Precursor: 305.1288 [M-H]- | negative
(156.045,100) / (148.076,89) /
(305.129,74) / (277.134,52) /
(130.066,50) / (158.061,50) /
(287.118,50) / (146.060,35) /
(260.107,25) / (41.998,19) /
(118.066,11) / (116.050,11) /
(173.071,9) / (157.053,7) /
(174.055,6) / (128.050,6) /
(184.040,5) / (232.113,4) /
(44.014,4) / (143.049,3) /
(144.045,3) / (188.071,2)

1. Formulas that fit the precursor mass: C16H22ClF3 (-0.4 ppm), C9H16F2N8O2 (-1.1 ppm), C19H18N2O2 (-2.5 ppm), C12H15FN8O (+2.6 ppm), C13H23ClF4O (-4.2 ppm); 16 CHNOPSFCl formulas within 5 ppm
2. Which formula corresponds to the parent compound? C19H18N2O2
3. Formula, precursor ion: C19H17N2O2-
4. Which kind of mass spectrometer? Orbitrap ID-X
5. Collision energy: 30% (normalized)
